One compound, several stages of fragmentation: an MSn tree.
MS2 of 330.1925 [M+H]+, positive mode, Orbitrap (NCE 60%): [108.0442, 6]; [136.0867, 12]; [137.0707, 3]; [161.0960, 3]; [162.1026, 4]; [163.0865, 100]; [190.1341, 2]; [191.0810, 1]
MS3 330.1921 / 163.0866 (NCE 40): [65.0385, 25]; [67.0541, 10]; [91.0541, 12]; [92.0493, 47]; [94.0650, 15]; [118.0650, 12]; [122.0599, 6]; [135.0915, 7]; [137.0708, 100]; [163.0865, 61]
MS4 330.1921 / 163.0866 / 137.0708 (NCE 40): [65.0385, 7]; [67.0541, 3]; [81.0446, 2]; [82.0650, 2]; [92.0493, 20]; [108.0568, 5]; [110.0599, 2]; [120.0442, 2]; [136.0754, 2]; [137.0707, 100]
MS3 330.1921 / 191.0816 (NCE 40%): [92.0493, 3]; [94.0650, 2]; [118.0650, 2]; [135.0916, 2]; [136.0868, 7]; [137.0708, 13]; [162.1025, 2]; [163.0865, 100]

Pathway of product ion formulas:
C17H24N5O2+, minus C8H13N3O gives C9H11N2O+, minus C2H2 gives C7H9N2O+
C17H24N5O2+, minus C7H13N3 gives C10H11N2O2+
Formula	C17H23N5O2
Smiles	Cc1cc(C)n(CCNC(=O)C(C)n2nc3c(cc2=O)CCC3)n1
